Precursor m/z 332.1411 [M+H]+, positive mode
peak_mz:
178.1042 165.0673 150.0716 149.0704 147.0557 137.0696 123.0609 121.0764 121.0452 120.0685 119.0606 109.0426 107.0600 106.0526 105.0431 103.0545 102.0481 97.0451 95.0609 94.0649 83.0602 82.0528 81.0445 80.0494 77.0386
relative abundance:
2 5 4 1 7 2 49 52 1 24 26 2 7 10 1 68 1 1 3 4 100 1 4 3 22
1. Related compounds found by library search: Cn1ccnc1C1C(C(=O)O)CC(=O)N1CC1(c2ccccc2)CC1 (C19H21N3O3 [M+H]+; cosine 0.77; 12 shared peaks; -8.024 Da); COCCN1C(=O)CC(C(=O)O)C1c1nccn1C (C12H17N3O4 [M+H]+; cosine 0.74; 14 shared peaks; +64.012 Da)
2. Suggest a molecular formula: C17H18FN3O3
3. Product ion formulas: 123.0609 C8H8F+, 121.0764 C7H9N2+, 119.0606 C7H7N2+, 103.0545 C8H7+, 83.0602 C4H7N2+
4. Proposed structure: Cn1ccnc1C1C(C(=O)O)CC(=O)N1CCc1ccccc1F
5. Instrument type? Bruker timsTOF Pro 2
6. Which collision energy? 60 eV
7. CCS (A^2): 169.2
